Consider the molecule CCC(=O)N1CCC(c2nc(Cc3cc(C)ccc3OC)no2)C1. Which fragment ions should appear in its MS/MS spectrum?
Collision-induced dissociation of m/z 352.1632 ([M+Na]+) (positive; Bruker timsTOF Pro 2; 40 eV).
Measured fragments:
#mass/charge	Abundance
79.0552	12
103.0532	7
105.0703	100
107.0869	10
125.0572	4
135.0799	69
138.0914	3
Collision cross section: 177.3
